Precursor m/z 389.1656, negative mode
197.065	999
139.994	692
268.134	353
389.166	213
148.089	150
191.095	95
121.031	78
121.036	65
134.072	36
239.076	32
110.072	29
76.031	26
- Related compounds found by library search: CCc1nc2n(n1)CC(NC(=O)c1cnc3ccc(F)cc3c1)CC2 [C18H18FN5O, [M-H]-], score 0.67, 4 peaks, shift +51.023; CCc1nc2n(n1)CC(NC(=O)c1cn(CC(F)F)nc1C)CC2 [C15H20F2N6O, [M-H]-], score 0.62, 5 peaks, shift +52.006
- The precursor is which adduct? [M-H]-
- Neutral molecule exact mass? 390.1726
- Assigned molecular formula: C19H26N4O3S
- Annotate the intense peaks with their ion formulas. 197.065 C10H13O2S-, 191.095 C9H11N4O-, 148.089 C8H10N3-, 134.072 C7H8N3-, 121.031 C4H9O2S-
- what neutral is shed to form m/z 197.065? C9H12N4O
- Annotation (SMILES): CCCCS(=O)(=O)c1ccc(C(=O)NC2CCc3nc(CC)nn3C2)cc1
- Instrument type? Bruker timsTOF Pro 2
- Energy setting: 40 eV
- CCS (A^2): 206.8
